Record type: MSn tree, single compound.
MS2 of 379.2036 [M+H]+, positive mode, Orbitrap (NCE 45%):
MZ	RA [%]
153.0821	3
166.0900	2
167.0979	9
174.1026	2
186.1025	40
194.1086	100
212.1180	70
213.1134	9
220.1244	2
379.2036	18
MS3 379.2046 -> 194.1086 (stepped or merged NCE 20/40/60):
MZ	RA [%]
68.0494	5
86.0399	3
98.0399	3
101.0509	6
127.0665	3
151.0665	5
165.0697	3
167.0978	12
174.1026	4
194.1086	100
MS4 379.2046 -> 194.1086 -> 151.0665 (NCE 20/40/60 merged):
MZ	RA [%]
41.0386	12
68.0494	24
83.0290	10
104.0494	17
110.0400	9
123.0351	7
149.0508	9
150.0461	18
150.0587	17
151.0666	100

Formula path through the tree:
C21H24FN6+ -(C11H11N3)-> C10H13FN3+ -(C2H5N)-> C8H8FN2+
FORMULA: C21H23FN6
SMILES: Cc1nc(C2CC2)nc(N2CCN(c3nc4c(cc3C#N)CCC4)CC2)c1F
